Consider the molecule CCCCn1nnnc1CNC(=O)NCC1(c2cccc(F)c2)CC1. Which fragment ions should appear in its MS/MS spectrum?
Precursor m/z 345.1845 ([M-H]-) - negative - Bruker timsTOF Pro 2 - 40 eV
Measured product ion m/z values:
[97.077,100] = C5H9N2-
[98.047,19] = C2H4N5-
[98.052,14]
[135.061,4] = C9H8F-
[162.074,2] = C10H9FN-
[190.066,9]
[190.070,5]
